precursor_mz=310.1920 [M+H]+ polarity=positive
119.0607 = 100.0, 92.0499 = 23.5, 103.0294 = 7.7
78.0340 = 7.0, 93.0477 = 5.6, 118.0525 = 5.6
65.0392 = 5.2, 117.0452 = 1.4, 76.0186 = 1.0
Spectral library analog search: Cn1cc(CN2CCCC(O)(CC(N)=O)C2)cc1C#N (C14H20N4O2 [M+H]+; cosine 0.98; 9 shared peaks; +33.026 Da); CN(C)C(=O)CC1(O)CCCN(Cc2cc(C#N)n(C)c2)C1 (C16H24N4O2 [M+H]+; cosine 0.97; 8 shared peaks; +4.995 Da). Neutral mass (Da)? 309.1841. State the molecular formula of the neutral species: C19H23N3O. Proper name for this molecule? 4-{[(3R,4R)-3-(hydroxymethyl)-4-phenylpiperidin-1-yl]methyl}-1-methyl-1H-pyrrole-2-carbonitrile. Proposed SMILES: Cn1cc(CN2CCC(c3ccccc3)C(CO)C2)cc1C#N. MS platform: Bruker timsTOF Pro 2. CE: 60 eV. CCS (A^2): 181.6.
